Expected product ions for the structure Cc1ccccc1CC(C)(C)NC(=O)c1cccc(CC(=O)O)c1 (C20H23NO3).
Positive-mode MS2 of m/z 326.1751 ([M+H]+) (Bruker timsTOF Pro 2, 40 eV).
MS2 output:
peakList:
  79.055: 0.02
  91.055: 0.40
  105.070: 0.29
  134.061: 1.00
  135.045: 0.03
  163.040: 0.20
  180.066: 0.14
